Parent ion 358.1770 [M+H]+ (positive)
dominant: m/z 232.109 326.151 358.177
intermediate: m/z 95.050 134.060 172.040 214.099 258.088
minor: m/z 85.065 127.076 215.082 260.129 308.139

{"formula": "C19H23N3O4", "precursor_ion": "C19H24N3O4+", "fragments": "326.151 C18H20N3O3+; 258.088 C13H12N3O3+; 232.109 C12H14N3O2+; 214.099 C12H12N3O+; 172.040 C10H6NO2+; 134.060 C8H8NO+; 95.050 C6H7O+", "groups": "amide, lactam, methoxy, benzene ring, piperazine", "smiles": "COC1(CC(=O)N2CCNC(=O)C2Cc2nc3ccccc3o2)CCC1", "instrument": "Bruker timsTOF Pro 2", "collision_energy": "20 eV", "ccs": "184.5"}
